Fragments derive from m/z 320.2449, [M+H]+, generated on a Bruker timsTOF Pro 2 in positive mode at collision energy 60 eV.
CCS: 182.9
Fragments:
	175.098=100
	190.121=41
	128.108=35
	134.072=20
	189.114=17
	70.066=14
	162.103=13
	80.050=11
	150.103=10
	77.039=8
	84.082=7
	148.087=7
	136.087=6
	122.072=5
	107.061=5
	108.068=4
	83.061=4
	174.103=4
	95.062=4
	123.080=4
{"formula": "C17H29N5O", "smiles": "CC1COCCN1CCN1CCN(c2cc(C3CC3)n[nH]2)CC1", "name": "4-{2-[4-(3-cyclopropyl-1H-pyrazol-5-yl)piperazin-1-yl]ethyl}-3-methylmorpholine"}
